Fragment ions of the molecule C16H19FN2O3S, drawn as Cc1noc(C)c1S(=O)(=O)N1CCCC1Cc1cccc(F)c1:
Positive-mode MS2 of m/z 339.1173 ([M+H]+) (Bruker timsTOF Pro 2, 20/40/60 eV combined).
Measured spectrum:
<peaks>
70.065	11 (C4H8N+)
83.029	5
97.052	3 (C5H7NO+)
109.045	83 (C7H6F+)
115.055	7 (C9H7+)
117.996	55 (C3H4NO2S+)
123.061	5 (C8H8F+)
133.045	5 (C9H6F+)
135.061	28 (C9H8F+)
147.061	5 (C10H8F+)
148.069	3 (C10H9F+)
160.007	100 (C5H6NO3S+)
162.003	5
163.092	82 (C11H12F+)
177.033	9 (C5H9N2O3S+)
178.103	14 (C11H13FN+)
189.033	32
229.065	67 (C9H13N2O3S+)
231.062	4
339.118	83 (C16H20FN2O3S+)
</peaks>
